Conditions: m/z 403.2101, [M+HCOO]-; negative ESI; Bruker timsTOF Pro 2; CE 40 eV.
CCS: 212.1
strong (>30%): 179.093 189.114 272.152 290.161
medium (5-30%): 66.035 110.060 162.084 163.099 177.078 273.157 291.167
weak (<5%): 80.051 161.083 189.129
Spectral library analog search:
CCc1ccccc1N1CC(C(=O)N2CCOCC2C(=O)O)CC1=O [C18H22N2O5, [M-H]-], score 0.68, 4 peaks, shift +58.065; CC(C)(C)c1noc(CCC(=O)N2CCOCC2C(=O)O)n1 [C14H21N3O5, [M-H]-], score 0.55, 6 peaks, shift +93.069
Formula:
C18H26N6O2
Give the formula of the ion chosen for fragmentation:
C19H27N6O4-
Peak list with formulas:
290.161 C14H20N5O2-, 272.152 C14H18N5O-, 179.093 C8H11N4O-
Can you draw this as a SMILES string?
CN(C)c1cc(N2CC(O)CC2CNC(=O)CCn2cccc2)ncn1
